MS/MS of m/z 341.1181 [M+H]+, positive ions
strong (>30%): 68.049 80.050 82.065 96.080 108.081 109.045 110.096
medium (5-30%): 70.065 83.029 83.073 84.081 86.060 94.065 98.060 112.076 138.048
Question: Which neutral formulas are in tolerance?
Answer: C16H22ClN2O2P (+0.2 ppm), C15H18ClFN4O2 (+1.7 ppm), C15H21ClN4OS (-4.8 ppm); 81 CHNOPSFCl formulas within 10 ppm
Question: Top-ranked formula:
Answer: C15H18ClFN4O2
Question: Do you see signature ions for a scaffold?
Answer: 109.045 = fluorobenzyl, 70.065 = pyrrolinium (proline/pyrrolidine immonium)
Question: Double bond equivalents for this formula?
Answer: 8
Question: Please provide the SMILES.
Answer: OC1(Cn2ccnn2)CCN(CCOc2ccc(F)cc2Cl)C1
Question: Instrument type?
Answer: Bruker timsTOF Pro 2
Question: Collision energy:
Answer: 60 eV
Question: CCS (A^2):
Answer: 173.8
